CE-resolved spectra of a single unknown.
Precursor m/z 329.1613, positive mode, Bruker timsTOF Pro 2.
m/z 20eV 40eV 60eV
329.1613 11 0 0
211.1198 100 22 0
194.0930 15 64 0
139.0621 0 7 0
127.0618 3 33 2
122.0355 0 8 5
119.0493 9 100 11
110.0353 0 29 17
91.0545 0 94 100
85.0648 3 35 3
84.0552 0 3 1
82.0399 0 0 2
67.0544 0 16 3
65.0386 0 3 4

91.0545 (C7H7+) becomes the base peak at high energy, while 211.1198 (C9H15N4O2+) holds that role at low energy.
- Which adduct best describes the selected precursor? [M+H]+
- From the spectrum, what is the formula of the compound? C17H20N4O3
- Structure, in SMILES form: C(=O)(Nc1cnn(CC2CCCO2)c1)NC1COc2ccccc21
